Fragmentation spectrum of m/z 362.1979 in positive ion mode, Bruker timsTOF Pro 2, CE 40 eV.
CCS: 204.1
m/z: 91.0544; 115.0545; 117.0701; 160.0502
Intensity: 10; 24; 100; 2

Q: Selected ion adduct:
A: [M+H]+
Q: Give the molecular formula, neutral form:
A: C21H23N5O
Q: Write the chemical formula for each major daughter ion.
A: 117.0701 C9H9+, 115.0545 C9H7+, 91.0544 C7H7+
Q: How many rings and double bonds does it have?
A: 13
Q: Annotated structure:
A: Cc1[nH]nc2ncc(C(=O)N3CCN(CC=Cc4ccccc4)CC3)cc12
